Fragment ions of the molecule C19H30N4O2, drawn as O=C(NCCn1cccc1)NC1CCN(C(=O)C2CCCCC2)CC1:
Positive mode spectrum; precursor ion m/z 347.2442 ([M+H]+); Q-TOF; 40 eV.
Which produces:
68.0496 7 C4H6N+
82.0652 3 C5H8N+
83.0859 97 C6H11+
84.0812 66 C5H10N+
94.0658 21 C6H8N+
101.1081 30 C5H13N2+
109.0768 3 C6H9N2+
111.0811 4 C7H11O+
111.0927 29 C6H11N2+
127.0875 100 C6H11N2O+
137.0714 5 C7H9N2O+
154.1221 3 C9H16NO+
237.1596 11 C13H21N2O2+
280.2017 2 C15H26N3O2+
